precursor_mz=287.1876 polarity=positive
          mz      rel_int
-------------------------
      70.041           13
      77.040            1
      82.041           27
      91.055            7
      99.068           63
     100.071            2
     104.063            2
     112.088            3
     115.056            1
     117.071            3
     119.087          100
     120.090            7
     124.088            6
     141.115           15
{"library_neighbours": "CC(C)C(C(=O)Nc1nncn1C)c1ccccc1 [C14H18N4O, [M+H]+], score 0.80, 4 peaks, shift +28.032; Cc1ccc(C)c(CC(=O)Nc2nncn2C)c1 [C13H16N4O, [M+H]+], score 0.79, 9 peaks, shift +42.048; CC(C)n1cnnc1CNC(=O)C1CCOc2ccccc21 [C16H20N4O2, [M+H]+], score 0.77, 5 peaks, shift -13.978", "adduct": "[M+H]+", "neutral_mass": "286.1794", "candidate_formulas": "C16H22N4O (+3.4 ppm), C16H30S2 (+5.0 ppm), C13H26N4OS (-8.4 ppm); 11 CHNOPSFCl formulas within 10 ppm", "formula": "C16H22N4O", "fragments": "119.087 C9H11+, 99.068 C3H7N4+, 82.041 C3H4N3+", "diagnostic_ions": "91.055 = benzyl/tropylium", "groups": "amide, benzene ring", "smiles": "Cc1ccc(C)c(CC(=O)NCc2nncn2C(C)C)c1", "instrument": "Bruker timsTOF Pro 2", "collision_energy": "40 eV"}
